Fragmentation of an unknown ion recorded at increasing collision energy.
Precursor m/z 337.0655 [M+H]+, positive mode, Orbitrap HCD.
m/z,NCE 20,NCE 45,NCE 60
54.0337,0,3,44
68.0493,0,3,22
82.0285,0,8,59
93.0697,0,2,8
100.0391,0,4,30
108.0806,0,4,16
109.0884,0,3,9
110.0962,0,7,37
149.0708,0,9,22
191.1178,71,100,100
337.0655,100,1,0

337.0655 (C14H18BrN4O+) dominates at low energy and 191.1178 (C11H15N2O+) at high energy.
Fragments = 191.1178 C11H15N2O+, 149.0708 C8H9N2O+, 110.0962 C7H12N+, 108.0806 C7H10N+, 82.0285 C4H4NO+, 68.0493 C4H6N+, 54.0337 C3H4N+
Formula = C14H17BrN4O
Smiles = Brc1cnn(C2CC3CCC(C2)N3Cc2cocn2)c1
